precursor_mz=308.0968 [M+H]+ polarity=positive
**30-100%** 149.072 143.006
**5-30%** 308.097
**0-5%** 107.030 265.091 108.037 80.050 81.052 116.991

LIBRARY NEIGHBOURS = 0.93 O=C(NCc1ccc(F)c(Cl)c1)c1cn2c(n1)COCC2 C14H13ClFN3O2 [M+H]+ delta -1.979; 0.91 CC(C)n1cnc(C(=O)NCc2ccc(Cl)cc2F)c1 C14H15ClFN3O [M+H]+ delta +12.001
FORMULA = C15H15ClFN3O
PRECURSOR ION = C15H16ClFN3O+
GROUPS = amide, benzene ring, pyrazole, aryl fluoride, aryl chloride
SMILES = Cn1nc(C(=O)NCc2ccc(F)c(Cl)c2)cc1C1CC1
NAME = N-[(3-chloro-4-fluorophenyl)methyl]-5-cyclopropyl-1-methyl-1H-pyrazole-3-carboxamide
INSTRUMENT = Bruker timsTOF Pro 2
COLLISION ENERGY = stepped 20/40/60 eV
CCS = 175.9
